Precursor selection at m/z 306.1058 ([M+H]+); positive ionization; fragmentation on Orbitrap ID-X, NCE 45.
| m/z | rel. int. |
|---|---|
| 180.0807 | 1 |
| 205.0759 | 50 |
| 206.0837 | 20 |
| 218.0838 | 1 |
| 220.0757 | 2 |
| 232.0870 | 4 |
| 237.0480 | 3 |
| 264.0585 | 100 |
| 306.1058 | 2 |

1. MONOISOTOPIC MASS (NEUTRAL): 305.0987
2. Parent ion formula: C18H16N3S+
3. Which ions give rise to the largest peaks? 264.0585 C15H10N3S+; 232.0870 C15H10N3+
4. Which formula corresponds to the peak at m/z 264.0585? C15H10N3S+
5. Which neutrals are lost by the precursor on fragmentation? C3H6 (propene) to 264.0585
6. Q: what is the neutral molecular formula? C18H15N3S
7. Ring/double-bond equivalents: 13
8. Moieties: thioether, benzene ring
9. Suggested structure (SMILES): CCCSc1nnc2c3ccccc3c3ccccc3c2n1
10. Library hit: 3-(propylthio)phenanthro[9,10-e][1,2,4]triazine
